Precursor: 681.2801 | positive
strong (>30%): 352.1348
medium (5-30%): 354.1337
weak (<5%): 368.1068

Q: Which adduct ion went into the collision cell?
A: [2M+Na]+
Q: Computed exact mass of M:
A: 329.1449
Q: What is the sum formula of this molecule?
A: C19H23NO2S
Q: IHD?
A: 9
Q: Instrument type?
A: Bruker timsTOF Pro 2
Q: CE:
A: 20 eV
Q: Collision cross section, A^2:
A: 250.8
